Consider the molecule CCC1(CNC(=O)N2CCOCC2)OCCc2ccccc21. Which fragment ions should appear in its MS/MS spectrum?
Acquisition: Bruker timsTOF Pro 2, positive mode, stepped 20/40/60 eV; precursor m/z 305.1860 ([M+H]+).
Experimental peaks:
305.187:979 [C17H25N2O3+]
287.176:75 [C17H23N2O2+]
218.118:61 [C13H16NO2+]
200.108:42 [C13H14NO+]
175.112:184 [C12H15O+]
174.128:125 [C12H16N+]
157.102:307 [C12H13+]
145.092:57
142.078:194 [C11H10+]
141.070:92 [C11H9+]
131.082:328 [C5H11N2O2+]
129.070:439 [C10H9+]
128.062:150 [C10H8+]
117.070:38 [C9H9+]
114.055:522 [C5H8NO2+]
105.070:38 [C8H9+]
91.055:45 [C7H7+]
88.076:999 [C4H10NO+]
70.066:38 [C4H8N+]
70.030:230 [C3H4NO+]
